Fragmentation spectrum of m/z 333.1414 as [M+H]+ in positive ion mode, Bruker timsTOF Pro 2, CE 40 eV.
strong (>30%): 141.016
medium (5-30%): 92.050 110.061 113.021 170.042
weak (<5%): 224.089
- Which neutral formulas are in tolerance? C13H21F5N2S (-1.3 ppm), C18H18F2N2O2 (+1.5 ppm), C10H22F2N4O4S (+3.4 ppm), C16H23F2O3P (-3.5 ppm), C12H20F4N2O4 (-5.4 ppm); 61 CHNOPSFCl formulas within 10 ppm
- What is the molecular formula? C18H18F2N2O2
- How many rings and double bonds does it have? 10
- Structure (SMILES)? Cc1cccc(OC2CCN(C(=O)c3ccc(F)c(F)c3)CC2)n1
- Compound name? 2-{[1-(3,4-difluorobenzoyl)piperidin-4-yl]oxy}-6-methylpyridine
